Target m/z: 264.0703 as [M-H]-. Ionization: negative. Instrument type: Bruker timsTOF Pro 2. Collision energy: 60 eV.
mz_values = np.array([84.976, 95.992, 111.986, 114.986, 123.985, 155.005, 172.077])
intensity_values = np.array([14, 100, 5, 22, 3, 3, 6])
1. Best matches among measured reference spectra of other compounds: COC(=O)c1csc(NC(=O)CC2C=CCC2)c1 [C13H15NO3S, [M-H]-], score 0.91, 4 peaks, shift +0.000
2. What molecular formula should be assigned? C13H15NO3S
3. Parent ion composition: C13H14NO3S-
4. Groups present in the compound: ester, amide, methoxy, thiophene
5. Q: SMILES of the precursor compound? COC(=O)c1csc(NC(=O)C2C3CCCC32)c1
